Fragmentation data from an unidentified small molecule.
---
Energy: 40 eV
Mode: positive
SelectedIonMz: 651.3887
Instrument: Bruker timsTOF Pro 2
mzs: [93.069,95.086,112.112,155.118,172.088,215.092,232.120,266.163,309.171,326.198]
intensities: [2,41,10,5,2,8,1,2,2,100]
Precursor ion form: [2M+H]+. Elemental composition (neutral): C18H23N5O. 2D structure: CC(NC(=O)NC(C1CC1)C1CC1)c1cccc(-n2cncn2)c1.
